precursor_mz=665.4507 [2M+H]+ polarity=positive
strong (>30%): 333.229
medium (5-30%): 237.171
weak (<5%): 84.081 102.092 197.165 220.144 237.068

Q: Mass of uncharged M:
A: 332.2212
Q: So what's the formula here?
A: C18H28N4O2
Q: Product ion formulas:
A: 333.229 C18H29N4O2+; 237.171 C12H21N4O+; 197.165 C11H21N2O+
Q: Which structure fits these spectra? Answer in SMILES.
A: Cc1n[nH]c(C)c1CC(=O)N1CCCC(NC(=O)C2CCCC2)C1
Q: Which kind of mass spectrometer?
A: Bruker timsTOF Pro 2
Q: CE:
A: 40 eV
Q: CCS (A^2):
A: 265.4
